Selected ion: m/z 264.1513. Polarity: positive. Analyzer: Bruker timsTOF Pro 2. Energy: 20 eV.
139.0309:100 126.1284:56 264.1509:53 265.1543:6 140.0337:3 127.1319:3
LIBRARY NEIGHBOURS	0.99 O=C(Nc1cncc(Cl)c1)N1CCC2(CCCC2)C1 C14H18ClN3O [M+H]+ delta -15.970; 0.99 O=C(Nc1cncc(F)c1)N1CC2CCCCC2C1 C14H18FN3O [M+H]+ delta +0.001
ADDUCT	[M+H]+
CANDIDATE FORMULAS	C11H19F2N3O2 (-1.9 ppm), C14H18FN3O (+2.4 ppm), C7H15F2N9 (+8.3 ppm); 10 CHNOPSFCl formulas within 10 ppm
FORMULA	C14H18FN3O
FRAGMENTS	139.0309 C6H4FN2O+; 126.1284 C8H16N+
SMILES	O=C(Nc1cncc(F)c1)N1CCC(C2CCC2)C1
